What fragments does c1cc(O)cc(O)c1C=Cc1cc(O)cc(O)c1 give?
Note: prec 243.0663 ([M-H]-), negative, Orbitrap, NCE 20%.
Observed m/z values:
159.0448 (5), 175.0759 (13), 181.0657 (4, C13H9O-), 185.0234 (3), 199.0760 (15, C13H11O2-), 201.0554 (9), 225.0549 (15, C14H9O3-), 243.0653 (100, C14H11O4-)
